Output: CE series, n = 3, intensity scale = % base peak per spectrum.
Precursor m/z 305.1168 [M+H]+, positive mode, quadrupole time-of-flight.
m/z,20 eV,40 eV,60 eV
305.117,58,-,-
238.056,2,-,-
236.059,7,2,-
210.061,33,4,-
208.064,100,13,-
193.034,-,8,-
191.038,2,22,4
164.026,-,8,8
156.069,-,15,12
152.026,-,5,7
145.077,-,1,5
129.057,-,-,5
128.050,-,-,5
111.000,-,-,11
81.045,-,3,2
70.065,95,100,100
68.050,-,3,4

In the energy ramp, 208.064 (C10H11ClN3+) starts as the base peak and 70.065 (C4H8N+) ends as it.
- Elemental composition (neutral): C15H17ClN4O
- Predicted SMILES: Cc1c(NC(=O)C2CCCN2)cnn1-c1cccc(Cl)c1
